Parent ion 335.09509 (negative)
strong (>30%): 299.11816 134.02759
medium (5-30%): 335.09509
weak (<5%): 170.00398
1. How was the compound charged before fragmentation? [M+Cl]-
2. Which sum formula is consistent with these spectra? C12H20N4O3S
3. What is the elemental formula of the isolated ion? C12H20ClN4O3S-
4. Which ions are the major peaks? 299.11816 C12H19N4O3S-; 134.02759 C4H8NO2S-
5. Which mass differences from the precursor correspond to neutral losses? ClH (hydrogen chloride) to 299.11816
6. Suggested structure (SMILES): CC(C)(C)n1cc(NC(=O)N2CCS(=O)(=O)CC2)cn1
7. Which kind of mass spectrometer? Orbitrap ID-X
8. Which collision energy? NCE 20%
